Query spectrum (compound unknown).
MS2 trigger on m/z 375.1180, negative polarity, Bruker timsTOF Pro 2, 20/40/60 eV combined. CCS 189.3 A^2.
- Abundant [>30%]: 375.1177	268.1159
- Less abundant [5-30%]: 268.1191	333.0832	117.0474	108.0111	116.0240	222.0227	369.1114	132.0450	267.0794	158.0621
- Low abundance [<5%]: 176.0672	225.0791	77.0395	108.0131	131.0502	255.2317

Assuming [M-H]-, subtracting the adduct gives 375.1180 + 1.0073 = 376.1253 Da for the neutral.
10 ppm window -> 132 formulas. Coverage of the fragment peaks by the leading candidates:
C11H17FN8O6 -0.6 ppm, 93%
C19H21FN2O3S -1.1 ppm, 93%
C17H15F3N6O -1.8 ppm, 93%
While C19H21FN2O3S and C11H17FN8O6 explain an equal share of the peaks, the assignment goes to C19H21FN2O3S (-1.1 ppm, RDBE 10).
How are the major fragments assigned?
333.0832 C17H16FNO3S-, loss of C2H4N
267.0794 C12H15N2O3S-, loss of C7H5F
222.0227 C10H8NO3S-, loss of C9H12FN
132.0450 C8H6NO-, loss of C11H14FNO2S
77.0395 C6H5-, loss of C13H15FN2O3S
Proposed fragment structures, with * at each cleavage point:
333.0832 *S(=O)(=O)c1ccccc1CNC(=O)C1CC1c1ccccc1F
132.0450 *C(=O)NCc1ccccc1*
Identified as N-{[2-(dimethylsulfamoyl)phenyl]methyl}-2-(2-fluorophenyl)cyclopropane-1-carboxamide (C19H21FN2O3S); SMILES: CN(C)S(=O)(=O)c1ccccc1CNC(=O)C1CC1c1ccccc1F
